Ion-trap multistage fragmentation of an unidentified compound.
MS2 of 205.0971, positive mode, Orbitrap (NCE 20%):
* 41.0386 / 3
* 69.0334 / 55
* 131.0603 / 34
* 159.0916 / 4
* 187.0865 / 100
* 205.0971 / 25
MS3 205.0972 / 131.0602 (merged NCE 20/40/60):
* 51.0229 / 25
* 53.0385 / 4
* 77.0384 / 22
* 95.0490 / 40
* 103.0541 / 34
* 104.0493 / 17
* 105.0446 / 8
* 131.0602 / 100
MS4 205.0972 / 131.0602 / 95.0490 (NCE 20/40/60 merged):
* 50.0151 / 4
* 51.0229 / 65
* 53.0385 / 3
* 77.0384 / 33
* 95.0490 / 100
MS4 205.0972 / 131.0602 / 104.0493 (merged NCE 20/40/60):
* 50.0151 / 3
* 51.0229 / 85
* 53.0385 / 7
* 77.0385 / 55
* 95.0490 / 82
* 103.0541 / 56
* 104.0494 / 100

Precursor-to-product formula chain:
C11H13N2O2+, minus C3H6O2 gives C8H7N2+, minus CHN gives C7H6N+
Q: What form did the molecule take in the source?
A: [M+H]+
Q: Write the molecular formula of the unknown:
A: C11H12N2O2
Q: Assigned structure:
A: CC(Cn1ncc2ccccc21)C(=O)O
